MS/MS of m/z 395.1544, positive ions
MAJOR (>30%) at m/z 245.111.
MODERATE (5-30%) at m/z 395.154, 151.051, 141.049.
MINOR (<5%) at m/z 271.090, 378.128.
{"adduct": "[M+H]+", "neutral_mass": "394.1463", "formula": "C21H22N4O2S", "rdbe": "13", "smiles": "Cc1n[nH]c(=O)c(C(=O)N(C)c2nc3c(s2)CC(c2ccccc2)CC3)c1C", "instrument": "Bruker timsTOF Pro 2", "collision_energy": "40 eV", "ccs": "195.7"}
